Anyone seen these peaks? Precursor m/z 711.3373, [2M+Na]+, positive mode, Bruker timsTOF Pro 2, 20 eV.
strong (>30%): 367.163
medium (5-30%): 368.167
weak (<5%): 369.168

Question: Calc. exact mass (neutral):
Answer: 344.1736
Question: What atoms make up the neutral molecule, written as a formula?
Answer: C19H24N2O4
Question: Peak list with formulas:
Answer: 367.163 C19H24N2NaO4+
